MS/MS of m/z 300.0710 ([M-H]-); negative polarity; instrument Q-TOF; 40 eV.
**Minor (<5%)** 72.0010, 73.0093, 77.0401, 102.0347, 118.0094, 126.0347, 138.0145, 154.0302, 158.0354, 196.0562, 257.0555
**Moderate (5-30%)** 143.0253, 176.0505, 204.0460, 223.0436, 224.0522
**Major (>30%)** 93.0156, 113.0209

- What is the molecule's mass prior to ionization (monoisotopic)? 301.0775
- Fragment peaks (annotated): 113.0209 C6H3F2-
- m/z 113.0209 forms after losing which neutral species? C8H5N5O
- Neutral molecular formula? C14H9F2N5O
- Compute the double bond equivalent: 12
- Structure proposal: O=C(Nc1ccccc1-c1nn[nH]n1)c1cc(F)ccc1F
